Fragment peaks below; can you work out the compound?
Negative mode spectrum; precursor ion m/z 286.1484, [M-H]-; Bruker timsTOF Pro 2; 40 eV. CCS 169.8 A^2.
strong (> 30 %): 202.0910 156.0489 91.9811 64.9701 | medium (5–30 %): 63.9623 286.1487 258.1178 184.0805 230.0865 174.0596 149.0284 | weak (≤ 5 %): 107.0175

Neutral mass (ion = [M-H]-): 286.1484 + 1.0073 = 287.1557 Da.
10 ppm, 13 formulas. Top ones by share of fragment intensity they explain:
C12H19F2N5O -0.3 ppm, 42%
C14H25NO3S +0.6 ppm, 100%
C15H18FN5 +3.7 ppm, 31%
C7H22FN7O2S +5.9 ppm, 75%
In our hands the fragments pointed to C14H25NO3S: +0.6 ppm, RDBE 3.
Formulas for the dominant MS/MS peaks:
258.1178 C12H20NO3S-, loss of ethylene (C2H4)
202.0910 C9H16NO2S-, loss of C5H8O
184.0805 C9H14NOS-, loss of C5H10O2
156.0489 C7H10NOS-, loss of C7H14O2
91.9811 CH2NO2S-, loss of C13H22O
64.9701 HO2S-, loss of C14H23NO
63.9623 O2S-, loss of C14H24NO
Fragment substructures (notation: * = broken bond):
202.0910 *S(=O)(=O)NCC1(C2CCC2)CCC1
91.9811 *CNS(*)(=O)=O
Assigned: N-({[1,1'-bi(cyclobutane)]-1-yl}methyl)-2-methyloxolane-3-sulfonamide / C14H25NO3S / CC1OCCC1S(=O)(=O)NCC1(C2CCC2)CCC1
Without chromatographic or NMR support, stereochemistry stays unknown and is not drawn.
